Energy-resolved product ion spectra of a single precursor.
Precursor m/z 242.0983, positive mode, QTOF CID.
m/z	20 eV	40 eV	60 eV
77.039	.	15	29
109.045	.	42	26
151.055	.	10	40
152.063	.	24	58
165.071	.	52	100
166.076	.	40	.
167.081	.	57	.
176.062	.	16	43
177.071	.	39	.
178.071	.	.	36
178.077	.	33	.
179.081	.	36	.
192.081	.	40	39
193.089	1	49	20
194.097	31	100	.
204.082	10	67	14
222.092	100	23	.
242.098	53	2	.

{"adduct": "[M+H-CH3OH]+", "formula": "C16H16FNO2", "smiles": "COCc1cccc(NC(=O)Cc2ccccc2F)c1"}
